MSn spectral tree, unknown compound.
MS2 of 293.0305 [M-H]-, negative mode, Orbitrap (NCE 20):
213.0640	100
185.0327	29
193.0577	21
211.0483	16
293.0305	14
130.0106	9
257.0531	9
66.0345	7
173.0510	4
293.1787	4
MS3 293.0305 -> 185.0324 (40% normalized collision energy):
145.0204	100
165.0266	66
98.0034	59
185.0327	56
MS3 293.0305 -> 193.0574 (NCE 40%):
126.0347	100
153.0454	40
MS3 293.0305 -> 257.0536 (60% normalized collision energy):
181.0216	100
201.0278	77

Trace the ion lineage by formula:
C11H9ClF3N2O2- -(C3H5ClO2)-> C8H4F3N2-
C11H9ClF3N2O2- -(CH2ClFO2)-> C10H7F2N2-
C11H9ClF3N2O2- -(ClH)-> C11H8F3N2O2-
1. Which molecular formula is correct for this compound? C11H10ClF3N2O2
2. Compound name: 1-[3-chloro-5-(trifluoromethyl)pyridin-2-yl]-pyrrolidine-2-carboxylic acid
3. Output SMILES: O=C(O)C1CCCN1c1ncc(C(F)(F)F)cc1Cl
